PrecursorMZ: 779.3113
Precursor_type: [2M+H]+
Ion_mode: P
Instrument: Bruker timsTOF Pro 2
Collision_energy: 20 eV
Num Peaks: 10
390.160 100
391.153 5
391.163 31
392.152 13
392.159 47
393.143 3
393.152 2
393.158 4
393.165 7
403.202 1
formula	C20H24ClN3O3
